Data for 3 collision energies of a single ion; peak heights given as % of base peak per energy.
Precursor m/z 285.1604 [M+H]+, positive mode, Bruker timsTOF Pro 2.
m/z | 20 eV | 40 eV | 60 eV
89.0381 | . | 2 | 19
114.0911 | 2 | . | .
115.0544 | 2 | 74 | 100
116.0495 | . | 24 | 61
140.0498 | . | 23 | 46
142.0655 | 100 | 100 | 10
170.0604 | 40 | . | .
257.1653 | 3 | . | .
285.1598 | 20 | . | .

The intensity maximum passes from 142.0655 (C10H8N+) at low energy to 115.0544 (C9H7+) at high energy.
Which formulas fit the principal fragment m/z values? 170.0604 C11H8NO+; 142.0655 C10H8N+; 140.0498 C10H6N+; 116.0495 C8H6N+; 115.0544 C9H7+
What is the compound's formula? C17H20N2O2
Structure, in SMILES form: CC1COCCN(C(=O)C2(c3ccc(C#N)cc3)CC2)C1
